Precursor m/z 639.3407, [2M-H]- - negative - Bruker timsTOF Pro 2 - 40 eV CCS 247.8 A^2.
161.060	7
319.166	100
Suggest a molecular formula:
C17H24N2O4
SMILES:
O=C(O)CCN1CCN(C(=O)C(C)Oc2ccccc2C)CC1
